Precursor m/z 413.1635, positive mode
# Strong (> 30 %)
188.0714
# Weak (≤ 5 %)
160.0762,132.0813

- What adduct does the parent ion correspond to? [M+H]+
- Possible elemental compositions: C24H20F4N2 (-0.1 ppm), C23H25ClN2O3 (+2.1 ppm), C19H29ClN4S2 (+9.7 ppm); 157 CHNOPSFCl formulas within 10 ppm
- Neutral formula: C23H25ClN2O3
- Label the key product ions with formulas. 188.0714 C11H10NO2+, 160.0762 C10H10NO+
- Product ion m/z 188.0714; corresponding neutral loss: C12H16ClNO
- Report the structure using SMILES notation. CN1C(=O)CCc2cc(C(=O)NCC3(c4ccc(Cl)cc4)CCOCC3)ccc21
- Instrument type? Bruker timsTOF Pro 2
- Collision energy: 40 eV
- Collision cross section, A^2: 204.5
